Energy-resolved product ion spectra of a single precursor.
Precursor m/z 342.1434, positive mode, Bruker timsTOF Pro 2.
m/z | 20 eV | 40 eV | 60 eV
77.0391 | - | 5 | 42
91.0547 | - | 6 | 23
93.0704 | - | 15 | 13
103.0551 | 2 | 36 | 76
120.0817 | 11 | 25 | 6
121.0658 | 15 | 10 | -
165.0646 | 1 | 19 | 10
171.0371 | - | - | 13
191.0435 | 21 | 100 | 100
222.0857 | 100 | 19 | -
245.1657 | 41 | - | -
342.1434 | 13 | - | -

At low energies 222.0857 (C8H11F3N3O+) dominates the spectrum; 191.0435 (C7H6F3N2O+) does so at high energies.
Adduct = [M+H]+
Formula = C16H18F3N3O2
Smiles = Cc1nn(CC(F)(F)F)cc1C(=O)N(C)C(CO)c1ccccc1
